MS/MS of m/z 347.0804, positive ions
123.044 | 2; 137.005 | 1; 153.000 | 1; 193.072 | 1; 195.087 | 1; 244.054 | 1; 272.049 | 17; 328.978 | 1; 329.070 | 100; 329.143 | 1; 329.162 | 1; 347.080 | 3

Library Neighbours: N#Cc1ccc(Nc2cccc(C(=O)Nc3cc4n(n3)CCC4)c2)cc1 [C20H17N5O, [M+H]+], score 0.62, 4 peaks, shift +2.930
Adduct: [M+H]+
Formula: C15H14N4O4S
Precursor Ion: C15H15N4O4S+
Rdbe: 11
Smiles: Cn1c(=O)c2nc(Sc3ccccc3C(=O)O)n(C)c2n(C)c1=O
Instrument: Orbitrap ID-X
Collision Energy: NCE 30
